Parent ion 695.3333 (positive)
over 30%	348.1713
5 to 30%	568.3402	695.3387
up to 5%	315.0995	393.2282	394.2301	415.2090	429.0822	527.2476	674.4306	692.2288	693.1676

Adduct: [2M+H]+
Formula: C21H21N3O2
Instrument: Bruker timsTOF Pro 2
Collision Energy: 20 eV
Ccs: 244.6
